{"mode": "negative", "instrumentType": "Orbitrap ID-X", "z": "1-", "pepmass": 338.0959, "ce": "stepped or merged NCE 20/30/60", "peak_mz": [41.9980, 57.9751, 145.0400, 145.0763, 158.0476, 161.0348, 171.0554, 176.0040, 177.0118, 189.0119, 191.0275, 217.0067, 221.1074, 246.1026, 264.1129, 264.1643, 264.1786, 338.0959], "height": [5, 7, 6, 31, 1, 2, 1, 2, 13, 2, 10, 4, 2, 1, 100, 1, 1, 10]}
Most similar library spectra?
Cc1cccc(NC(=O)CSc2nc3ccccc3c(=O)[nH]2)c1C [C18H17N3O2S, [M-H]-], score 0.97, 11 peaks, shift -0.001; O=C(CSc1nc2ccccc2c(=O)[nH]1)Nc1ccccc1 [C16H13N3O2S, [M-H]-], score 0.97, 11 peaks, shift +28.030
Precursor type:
[M-H]-
What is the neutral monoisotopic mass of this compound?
339.1041
What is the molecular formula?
C18H17N3O2S
Precursor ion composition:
C18H16N3O2S-
Assigned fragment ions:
191.0275 C9H7N2OS-, 177.0118 C8H5N2OS-, 57.9751 CNS-
In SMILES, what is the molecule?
Cc1cccc(C)c1NC(=O)CSc1nc(=O)c2ccccc2[nH]1
